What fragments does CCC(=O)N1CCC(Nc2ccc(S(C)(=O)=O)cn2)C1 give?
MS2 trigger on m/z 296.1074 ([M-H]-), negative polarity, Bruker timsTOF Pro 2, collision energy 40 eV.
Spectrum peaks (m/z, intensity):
++ [5–30 %]: 233.116; 131.061; 225.058; 177.090
+++ [> 30 %]: 217.122; 240.082; 171.024; 156.000
